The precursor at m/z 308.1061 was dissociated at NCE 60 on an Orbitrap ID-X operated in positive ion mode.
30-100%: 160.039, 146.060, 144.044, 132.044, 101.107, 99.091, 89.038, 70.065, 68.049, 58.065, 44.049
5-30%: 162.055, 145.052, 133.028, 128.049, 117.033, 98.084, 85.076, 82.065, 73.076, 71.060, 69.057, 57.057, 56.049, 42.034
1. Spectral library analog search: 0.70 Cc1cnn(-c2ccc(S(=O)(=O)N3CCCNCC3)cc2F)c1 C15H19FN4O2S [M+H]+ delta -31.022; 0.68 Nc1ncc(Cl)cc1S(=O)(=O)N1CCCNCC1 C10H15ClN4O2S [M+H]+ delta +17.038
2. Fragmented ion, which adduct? [M+H]+
3. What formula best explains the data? C14H17N3O3S
4. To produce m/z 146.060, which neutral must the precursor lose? C5H10N2O2S
5. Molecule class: Organoheterocyclic compounds > Isoquinolines and derivatives > Isoquinolones and derivatives
6. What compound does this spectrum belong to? Hydroxyfasudil
7. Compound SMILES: O=c1[nH]ccc2c(S(=O)(=O)N3CCCNCC3)cccc12
